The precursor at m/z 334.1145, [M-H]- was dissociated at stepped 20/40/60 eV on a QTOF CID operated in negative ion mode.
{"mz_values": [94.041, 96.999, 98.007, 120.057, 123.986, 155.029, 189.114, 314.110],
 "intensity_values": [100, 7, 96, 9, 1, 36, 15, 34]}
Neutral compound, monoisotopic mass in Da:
335.1216
Deduce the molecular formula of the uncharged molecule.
C15H18FN5OS
Fragmentation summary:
314.110 C15H16N5OS-, 189.114 C10H13N4-, 155.029 C6H7N2OS-, 120.057 C6H6N3-, 98.007 C4H4NS-, 96.999 C4H3NS-, 94.041 C4H4N3-
Which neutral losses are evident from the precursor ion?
FH (hydrogen fluoride) to 314.110
Compound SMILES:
CN(CC1CC(F)CN1c1cccnn1)C(=O)Nc1ccsc1
Which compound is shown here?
3-{[(2S,4S)-4-fluoro-1-(pyridazin-3-yl)pyrrolidin-2-yl]methyl}-3-methyl-1-(thiophen-3-yl)urea
